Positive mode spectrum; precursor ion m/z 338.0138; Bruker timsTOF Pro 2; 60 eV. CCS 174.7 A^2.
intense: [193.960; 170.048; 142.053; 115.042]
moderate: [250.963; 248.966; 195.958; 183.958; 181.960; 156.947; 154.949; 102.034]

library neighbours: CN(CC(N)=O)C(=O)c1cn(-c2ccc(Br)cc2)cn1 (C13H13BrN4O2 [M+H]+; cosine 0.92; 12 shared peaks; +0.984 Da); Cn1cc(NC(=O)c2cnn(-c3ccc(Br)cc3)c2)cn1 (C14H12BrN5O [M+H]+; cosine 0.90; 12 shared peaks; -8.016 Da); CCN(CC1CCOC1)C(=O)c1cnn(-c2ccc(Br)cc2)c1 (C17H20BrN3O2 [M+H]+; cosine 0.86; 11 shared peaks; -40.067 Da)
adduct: [M+H]+
formula: C13H12BrN3O3
smiles: COC(=O)CNC(=O)c1cn(-c2ccc(Br)cc2)cn1
